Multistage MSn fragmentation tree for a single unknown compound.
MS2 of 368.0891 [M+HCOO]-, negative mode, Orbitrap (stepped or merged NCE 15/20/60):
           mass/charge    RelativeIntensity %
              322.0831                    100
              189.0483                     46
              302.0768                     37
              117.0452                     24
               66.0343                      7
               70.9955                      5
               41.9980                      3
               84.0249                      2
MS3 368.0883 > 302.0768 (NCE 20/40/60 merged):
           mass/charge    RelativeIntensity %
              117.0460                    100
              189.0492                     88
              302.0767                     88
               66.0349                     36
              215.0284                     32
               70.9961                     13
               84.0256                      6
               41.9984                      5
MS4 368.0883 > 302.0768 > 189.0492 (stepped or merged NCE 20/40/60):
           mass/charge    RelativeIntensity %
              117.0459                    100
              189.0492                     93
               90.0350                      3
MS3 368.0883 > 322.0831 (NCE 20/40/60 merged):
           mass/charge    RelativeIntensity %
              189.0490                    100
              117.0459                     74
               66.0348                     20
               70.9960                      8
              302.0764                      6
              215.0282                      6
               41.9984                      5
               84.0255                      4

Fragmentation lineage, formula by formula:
C16H16F2N3O3S- -(CH3FO2)-> C15H13FN3OS- -(C5H4FNO)-> C10H9N2S-
C16H16F2N3O3S- -(CH2O2)-> C15H14F2N3OS-
Formula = C15H15F2N3OS
Name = 3,3-difluoro-N-[4-(4-methyl-1,3-thiazol-2-yl)phenyl]pyrrolidine-1-carboxamide
Smiles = Cc1csc(-c2ccc(NC(=O)N3CCC(F)(F)C3)cc2)n1
